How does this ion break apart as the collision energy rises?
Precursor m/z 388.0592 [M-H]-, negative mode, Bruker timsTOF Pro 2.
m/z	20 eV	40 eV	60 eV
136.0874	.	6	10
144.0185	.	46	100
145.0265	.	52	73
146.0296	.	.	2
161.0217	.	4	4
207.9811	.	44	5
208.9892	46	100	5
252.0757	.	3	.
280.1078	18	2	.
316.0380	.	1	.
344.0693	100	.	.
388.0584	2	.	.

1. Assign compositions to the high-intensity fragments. 344.0693 C14H13F3N3O2S-, 208.9892 C7H4F3O2S-, 145.0265 C7H4F3-, 136.0874 C7H10N3-
2. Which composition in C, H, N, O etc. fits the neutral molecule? C15H14F3N3O4S
3. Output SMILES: O=C(O)c1ccc(S(=O)(=O)Nc2cc3n(n2)CCCC3)cc1C(F)(F)F
